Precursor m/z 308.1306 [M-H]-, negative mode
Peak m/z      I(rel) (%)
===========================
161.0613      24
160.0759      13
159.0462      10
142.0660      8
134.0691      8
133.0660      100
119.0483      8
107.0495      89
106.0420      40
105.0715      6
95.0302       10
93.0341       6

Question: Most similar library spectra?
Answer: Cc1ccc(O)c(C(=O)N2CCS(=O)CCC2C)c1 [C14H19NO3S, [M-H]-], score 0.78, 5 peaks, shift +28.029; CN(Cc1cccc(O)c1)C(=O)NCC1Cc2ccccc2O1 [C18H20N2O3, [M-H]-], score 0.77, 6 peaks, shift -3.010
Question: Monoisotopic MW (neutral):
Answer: 309.1376
Question: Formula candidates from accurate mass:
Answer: C16H20FNO4 (+0.8 ppm), C11H24ClN5OS (-3.7 ppm), C17H21F2NS (+5.2 ppm), C7H19F4N7S (+6.5 ppm), C13H20N5O2P (+7.8 ppm); 30 CHNOPSFCl formulas within 10 ppm
Question: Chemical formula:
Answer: C16H20FNO4
Question: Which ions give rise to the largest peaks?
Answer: 133.0660 C9H9O-; 107.0495 C7H7O-; 106.0420 C7H6O-
Question: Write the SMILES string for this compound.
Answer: CC(Cc1ccccc1F)C(=O)N1CCOC(CC(=O)O)C1
Question: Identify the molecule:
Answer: 2-{4-[3-(2-fluorophenyl)-2-methylpropanoyl]morpholin-2-yl}acetic acid
Question: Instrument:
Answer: Bruker timsTOF Pro 2
Question: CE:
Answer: 60 eV
Question: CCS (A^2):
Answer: 181.3
